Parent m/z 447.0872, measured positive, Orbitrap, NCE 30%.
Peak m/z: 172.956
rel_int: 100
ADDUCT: [M+H]+
NEUTRAL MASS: 446.0800
FORMULA: C22H20Cl2N2O4
SMILES: COc1ccc(N2C(=O)C3CCCCC3C2=O)cc1NC(=O)c1ccc(Cl)cc1Cl
NAME: 2,4-dichloro-N-[5-(1,3-dioxooctahydro-2H-isoindol-2-yl)-2-methoxyphenyl]benzamide
